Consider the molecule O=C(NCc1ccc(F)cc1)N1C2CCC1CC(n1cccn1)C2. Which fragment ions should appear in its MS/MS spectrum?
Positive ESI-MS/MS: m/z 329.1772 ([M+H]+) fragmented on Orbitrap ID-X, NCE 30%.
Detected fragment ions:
# dominant
110.096 [C7H12N+],204.113 [C11H14N3O+]
# intermediate
69.045 [C3H5N2+],93.070 [C7H9+],109.045 [C7H6F+],153.102 [C8H13N2O+],178.134 [C10H16N3+]
# minor
312.151 [C18H19FN3O+]
